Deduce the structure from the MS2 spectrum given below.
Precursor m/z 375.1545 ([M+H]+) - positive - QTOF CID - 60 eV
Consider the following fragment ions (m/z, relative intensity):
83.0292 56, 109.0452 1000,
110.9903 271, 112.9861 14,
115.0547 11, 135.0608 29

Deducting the [M+H]+ adduct from the precursor gives 375.1545 - 1.0073 = 374.1472 Da.
Candidates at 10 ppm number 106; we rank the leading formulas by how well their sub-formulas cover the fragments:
C13H23FN8S2 +0.3 ppm, 100%
C17H24F2N2O3S -0.9 ppm, 100%
C20H23FN2O2S +2.1 ppm, 100%
C18H25F2O4P +3.7 ppm, 100%
Fragments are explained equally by C20H23FN2O2S and C13H23FN8S2; identified formula C20H23FN2O2S (+2.1 ppm, RDBE 10).
Explaining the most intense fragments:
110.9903 C5H3OS+, loss of C15H21FN2O
109.0452 C7H6F+, loss of C13H18N2O2S; fluorobenzyl
Structural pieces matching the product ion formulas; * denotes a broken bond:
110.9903 *C(=O)c1cccs1
109.0452 *C(*)c1ccc(F)cc1
The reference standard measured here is N-[cyclopentyl(4-fluorophenyl)methyl]-3-[(thiophen-2-yl)formamido]propanamide, C20H23FN2O2S, O=C(CCNC(=O)c1cccs1)NC(c1ccc(F)cc1)C1CCCC1.
